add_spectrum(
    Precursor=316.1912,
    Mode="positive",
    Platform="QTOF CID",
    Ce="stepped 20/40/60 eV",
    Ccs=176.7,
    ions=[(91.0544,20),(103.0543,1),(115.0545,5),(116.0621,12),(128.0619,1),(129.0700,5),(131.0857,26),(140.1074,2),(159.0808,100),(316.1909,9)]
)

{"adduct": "[M+H]+", "formula": "C19H25NO3", "smiles": "Cc1ccc(C(=O)NC2CC(O)C23CCOCC3)c2c1CCC2"}
